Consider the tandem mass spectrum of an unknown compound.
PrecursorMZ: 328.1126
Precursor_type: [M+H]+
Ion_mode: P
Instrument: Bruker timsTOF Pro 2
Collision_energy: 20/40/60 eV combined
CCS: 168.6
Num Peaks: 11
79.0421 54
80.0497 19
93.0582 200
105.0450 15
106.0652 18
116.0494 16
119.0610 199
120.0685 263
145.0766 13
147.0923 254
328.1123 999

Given [M+H]+, one obtains M = 328.1126 - 1.0073 = 327.1053 Da.
At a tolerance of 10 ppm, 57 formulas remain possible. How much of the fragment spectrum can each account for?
C10H17N9S2 +1.5 ppm, 100%
C15H11F2N7 +2.8 ppm, 100%
C17H17N3O2S +3.6 ppm, 100%
Equally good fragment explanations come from C17H17N3O2S and C10H17N9S2. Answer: C17H17N3O2S, with +3.6 ppm error and RDBE 11.
So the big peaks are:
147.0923 C9H11N2+, loss of C8H7NO2S
120.0685 C7H8N2+, loss of C10H10NO2S
119.0610 C7H7N2+, loss of C10H11NO2S
93.0582 C6H7N+, loss of C11H11N2O2S
79.0421 C5H5N+, loss of C12H13N2O2S
Everything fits N#Cc1cccc(CS(=O)(=O)N2CCCC2c2ccncc2)c1, a C17H17N3O2S molecule.
